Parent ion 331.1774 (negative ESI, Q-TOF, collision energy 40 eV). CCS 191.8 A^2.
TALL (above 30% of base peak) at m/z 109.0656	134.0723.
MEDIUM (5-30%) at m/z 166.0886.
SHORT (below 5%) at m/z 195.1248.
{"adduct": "[M-H]-", "formula": "C17H24N4O3", "smiles": "CCc1oc(C(=O)N(C)CC2OCCC2c2nc(C)n[nH]2)cc1C"}
